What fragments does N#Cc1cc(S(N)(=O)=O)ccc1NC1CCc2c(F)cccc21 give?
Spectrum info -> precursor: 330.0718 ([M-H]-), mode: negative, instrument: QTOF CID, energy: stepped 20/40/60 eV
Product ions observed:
330.0720	999
117.0463	479
196.0195	339
77.9648	155
115.0335	103
116.0390	96
117.0493	83
115.0293	68
104.0385	56
250.0890	45
95.0291	39
167.9979	37
251.0995	35
133.0452	30
79.9817	27
250.0940	25
115.0259	22
